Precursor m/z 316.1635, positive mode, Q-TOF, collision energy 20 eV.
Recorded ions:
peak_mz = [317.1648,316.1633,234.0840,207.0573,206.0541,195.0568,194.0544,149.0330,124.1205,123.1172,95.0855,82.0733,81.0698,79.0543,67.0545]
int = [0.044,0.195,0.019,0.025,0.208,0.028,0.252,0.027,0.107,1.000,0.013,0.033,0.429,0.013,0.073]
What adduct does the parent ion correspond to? [M+H-H2O]+
Which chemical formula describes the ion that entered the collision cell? C15H21F3N3O+
Label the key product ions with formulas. 206.0541 C7H7F3N3O+; 194.0544 C6H7F3N3O+; 123.1172 C9H15+; 81.0698 C6H9+; 67.0545 C5H7+
Formula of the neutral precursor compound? C15H22F3N3O2
Sum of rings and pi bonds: 5
Inferred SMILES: CC(O)(CNC(=O)Cn1ccc(C(F)(F)F)n1)C1CCCCC1
